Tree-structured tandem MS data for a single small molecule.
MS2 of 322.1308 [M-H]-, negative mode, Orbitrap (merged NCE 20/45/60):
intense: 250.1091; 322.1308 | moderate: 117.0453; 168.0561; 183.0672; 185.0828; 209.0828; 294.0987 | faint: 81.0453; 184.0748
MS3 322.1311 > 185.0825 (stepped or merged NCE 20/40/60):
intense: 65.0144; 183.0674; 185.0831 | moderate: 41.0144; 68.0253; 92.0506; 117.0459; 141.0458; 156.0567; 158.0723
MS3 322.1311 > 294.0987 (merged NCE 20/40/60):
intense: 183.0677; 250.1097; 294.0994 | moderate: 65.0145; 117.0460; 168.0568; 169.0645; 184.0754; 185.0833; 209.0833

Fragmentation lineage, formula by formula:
C17H16N5O2- -(C7H7NO2)-> C10H9N4-
C17H16N5O2- -(C2H4)-> C15H12N5O2-
Formula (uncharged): C17H17N5O2. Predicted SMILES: CCOC(=O)c1cnn(-c2cc(Nc3ccccc3)ncn2)c1C. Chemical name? ethyl 1-(6-anilino-4-pyrimidinyl)-5-methyl-1H-pyrazole-4-carboxylate.
